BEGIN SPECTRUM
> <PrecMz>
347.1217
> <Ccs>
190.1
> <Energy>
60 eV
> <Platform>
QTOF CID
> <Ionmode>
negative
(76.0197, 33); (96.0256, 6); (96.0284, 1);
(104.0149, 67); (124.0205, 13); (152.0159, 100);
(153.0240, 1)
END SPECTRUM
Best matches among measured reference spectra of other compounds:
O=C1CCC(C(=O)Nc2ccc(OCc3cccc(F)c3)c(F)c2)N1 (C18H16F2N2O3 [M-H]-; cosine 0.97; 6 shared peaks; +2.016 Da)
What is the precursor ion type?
[M-H]-
Proposed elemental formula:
C18H18F2N2O3
Main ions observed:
124.0205 C6H3FNO-; 96.0256 C5H3FN-
SMILES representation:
CC(=O)N(C)CC(=O)Nc1ccc(OCc2cccc(F)c2)c(F)c1
